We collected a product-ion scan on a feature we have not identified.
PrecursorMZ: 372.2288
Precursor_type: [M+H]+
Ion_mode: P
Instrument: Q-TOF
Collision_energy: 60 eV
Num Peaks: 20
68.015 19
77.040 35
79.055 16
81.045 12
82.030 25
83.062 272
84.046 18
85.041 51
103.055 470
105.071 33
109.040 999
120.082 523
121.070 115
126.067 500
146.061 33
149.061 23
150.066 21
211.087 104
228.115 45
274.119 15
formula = C21H29N3O3
name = tert-butyl 2-{[3-methyl-1-(propan-2-yl)-1H-pyrazol-4-yl]formamido}-2-phenylpropanoate
smiles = Cc1nn(C(C)C)cc1C(=O)NC(C)(C(=O)OC(C)(C)C)c1ccccc1
